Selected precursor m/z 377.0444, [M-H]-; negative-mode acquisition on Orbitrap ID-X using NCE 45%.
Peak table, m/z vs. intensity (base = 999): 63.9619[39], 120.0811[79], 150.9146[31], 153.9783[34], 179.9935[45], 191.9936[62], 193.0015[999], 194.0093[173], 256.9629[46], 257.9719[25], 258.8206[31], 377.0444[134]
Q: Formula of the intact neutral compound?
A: C17H18N2O2S3
Q: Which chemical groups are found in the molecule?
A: aniline nitrogen; sulfonamide; benzene ring; thiophene; thiazole
Q: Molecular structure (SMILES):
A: CCc1ccccc1NS(=O)(=O)c1cc(-c2nc(C)cs2)sc1C
Q: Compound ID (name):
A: N-(2-ethylphenyl)-2-methyl-5-(4-methyl-1,3-thiazol-2-yl)thiophene-3-sulfonamide
